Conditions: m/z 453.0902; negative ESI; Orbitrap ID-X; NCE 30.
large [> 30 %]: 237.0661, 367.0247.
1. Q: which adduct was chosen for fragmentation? [M+Cl]-
2. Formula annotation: C20H20ClFN4O3
3. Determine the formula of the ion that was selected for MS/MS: C20H20Cl2FN4O3-
4. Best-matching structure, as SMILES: CNC(=O)CNC(=O)c1cccc(NC2CCN(c3ccc(Cl)c(F)c3)C2=O)c1
